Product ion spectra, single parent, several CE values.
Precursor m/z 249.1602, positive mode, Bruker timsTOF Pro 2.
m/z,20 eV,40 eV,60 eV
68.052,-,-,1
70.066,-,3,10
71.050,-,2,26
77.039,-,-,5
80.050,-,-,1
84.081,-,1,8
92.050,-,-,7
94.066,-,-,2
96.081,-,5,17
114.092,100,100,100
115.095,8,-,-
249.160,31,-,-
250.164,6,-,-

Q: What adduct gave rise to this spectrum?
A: [M+H]+
Q: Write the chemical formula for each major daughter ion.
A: 114.092 C6H12NO+, 96.081 C6H10N+, 71.050 C4H7O+
Q: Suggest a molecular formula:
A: C14H20N2O2
Q: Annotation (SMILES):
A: O=C(CCN1CCC(O)CC1)Nc1ccccc1
Q: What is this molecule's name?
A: 3-(4-hydroxypiperidin-1-yl)-N-phenylpropanamide
